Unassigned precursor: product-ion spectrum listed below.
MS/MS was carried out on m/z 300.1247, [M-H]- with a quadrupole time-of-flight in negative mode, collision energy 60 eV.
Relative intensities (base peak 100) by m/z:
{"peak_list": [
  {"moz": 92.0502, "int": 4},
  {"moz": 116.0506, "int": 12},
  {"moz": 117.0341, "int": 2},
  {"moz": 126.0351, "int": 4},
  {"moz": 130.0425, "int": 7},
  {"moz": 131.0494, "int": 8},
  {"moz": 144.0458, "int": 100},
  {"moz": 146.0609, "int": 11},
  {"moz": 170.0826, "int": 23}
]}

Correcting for [M-H]-, the parent compound comes out at 300.1247 + 1.0073 = 301.1320 Da.
Note: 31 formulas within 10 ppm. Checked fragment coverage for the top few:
C10H19N7O2S -0.4 ppm, 98%
C17H19NO4 +1.9 ppm, 100%
C11H20N5O3P +5.3 ppm, 98%
The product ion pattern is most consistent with C17H19NO4 (mass error +1.9 ppm, RDBE 9).
Taking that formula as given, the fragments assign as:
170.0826 C8H12NO3-, loss of C9H6O
146.0609 C9H8NO-, loss of C8H10O3
144.0458 C9H6NO-, loss of C8H12O3
131.0494 C9H7O-, loss of C8H11NO3
130.0425 C9H6O-, loss of C8H12NO3
126.0351 C9H4N-, loss of C8H14O4
116.0506 C8H6N-, loss of C9H12O4
92.0502 C6H6N-, loss of C11H12O4
Record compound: (3aS,7aS)-2-{bicyclo[4.2.0]octa-1,3,5-triene-7-carbonyl}-octahydropyrano[3,4-c]pyrrole-7a-carboxylic acid [C17H19NO4] O=C(C1Cc2ccccc21)N1CC2COCCC2(C(=O)O)C1
